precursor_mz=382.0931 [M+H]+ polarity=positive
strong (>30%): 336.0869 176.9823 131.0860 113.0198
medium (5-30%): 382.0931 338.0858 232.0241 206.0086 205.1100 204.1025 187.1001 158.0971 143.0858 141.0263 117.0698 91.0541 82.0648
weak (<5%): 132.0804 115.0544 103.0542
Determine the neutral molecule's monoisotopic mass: 381.0846. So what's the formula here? C18H17F2NO4S. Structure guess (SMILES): O=S(=O)(c1ccc(F)c(F)c1)N1CCC(C(=O)O)(c2ccccc2)CC1. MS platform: Bruker timsTOF Pro 2. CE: 20/40/60 eV combined. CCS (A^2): 182.3.
